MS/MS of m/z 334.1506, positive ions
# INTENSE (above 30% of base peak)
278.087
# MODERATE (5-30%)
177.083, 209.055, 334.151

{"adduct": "[M+H]+", "candidate_formulas": "C14H23NO8 (+2.9 ppm), C16H20FN5S (+2.9 ppm), C8H24FN7O2S2 (+4.9 ppm), C11H23N7OS2 (+8.3 ppm); 43 CHNOPSFCl formulas within 10 ppm", "formula": "C16H20FN5S", "precursor_ion": "C16H21FN5S+", "fragments": "278.087 C12H13FN5S+; 209.055 C10H10FN2S+; 177.083 C10H10FN2+", "groups": "thioether; benzene ring; imidazole; aryl fluoride", "smiles": "CCn1c(CSc2nncn2C(C)(C)C)nc2c(F)cccc21", "instrument": "Bruker timsTOF Pro 2", "collision_energy": "20 eV", "ccs": "175.5"}
